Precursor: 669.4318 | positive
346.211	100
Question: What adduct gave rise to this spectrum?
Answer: [2M+Na]+
Question: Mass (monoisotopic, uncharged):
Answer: 323.2209
Question: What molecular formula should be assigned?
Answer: C17H29N3O3
Question: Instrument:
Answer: Bruker timsTOF Pro 2
Question: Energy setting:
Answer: 40 eV
Question: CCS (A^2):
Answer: 269.0
